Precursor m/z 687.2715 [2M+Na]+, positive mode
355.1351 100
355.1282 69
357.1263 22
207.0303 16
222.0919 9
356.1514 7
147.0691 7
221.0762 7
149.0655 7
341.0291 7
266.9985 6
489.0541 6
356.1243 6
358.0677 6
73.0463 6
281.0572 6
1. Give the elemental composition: C14H24N2O5S
2. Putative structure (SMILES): O=C(C1CCN(S(=O)(=O)CC)CC1)N1CCCC(C(=O)O)C1
3. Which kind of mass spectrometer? Bruker timsTOF Pro 2
4. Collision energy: 40 eV
5. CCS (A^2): 241.8
